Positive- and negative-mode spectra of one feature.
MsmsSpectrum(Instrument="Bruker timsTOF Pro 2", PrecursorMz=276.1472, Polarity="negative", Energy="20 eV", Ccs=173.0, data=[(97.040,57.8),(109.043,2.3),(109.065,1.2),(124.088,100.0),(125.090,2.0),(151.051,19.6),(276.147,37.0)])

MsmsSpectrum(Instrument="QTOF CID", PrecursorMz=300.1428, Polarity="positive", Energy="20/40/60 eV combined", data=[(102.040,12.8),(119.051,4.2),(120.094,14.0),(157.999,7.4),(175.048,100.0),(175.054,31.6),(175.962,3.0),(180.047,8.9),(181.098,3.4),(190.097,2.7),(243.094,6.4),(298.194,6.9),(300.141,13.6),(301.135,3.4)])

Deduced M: 277.1545 from 276.1472 as [M-H]-; 277.1536 from 300.1428 as [M+Na]+.
Question: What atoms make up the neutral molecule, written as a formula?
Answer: C13H19N5O2
Question: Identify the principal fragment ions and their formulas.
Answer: from the [M-H]- precursor, 151.051 C7H7N2O2-, 124.088 C6H10N3-, 97.040 C4H5N2O-
Question: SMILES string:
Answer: CCc1nc(CC)n(CCC(=O)Nc2cc(C)on2)n1
